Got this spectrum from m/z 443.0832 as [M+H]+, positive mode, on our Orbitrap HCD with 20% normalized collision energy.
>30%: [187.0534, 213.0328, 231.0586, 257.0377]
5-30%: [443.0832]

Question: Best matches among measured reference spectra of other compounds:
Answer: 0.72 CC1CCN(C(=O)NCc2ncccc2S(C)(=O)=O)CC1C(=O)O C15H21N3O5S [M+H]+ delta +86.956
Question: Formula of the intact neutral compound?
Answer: C20H18N4O4S2
Question: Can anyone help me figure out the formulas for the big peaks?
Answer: 257.0377 C13H9N2O2S+, 231.0586 C12H11N2OS+, 213.0328 C8H9N2O3S+, 187.0534 C7H11N2O2S+
Question: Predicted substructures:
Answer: ester; amide; methoxy; benzene ring; pyridine; thiophene; thiazole
Question: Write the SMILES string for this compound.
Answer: CCOC(=O)Cc1csc(NC(=O)c2sc3nc4ccc(OC)cc4cc3c2N)n1
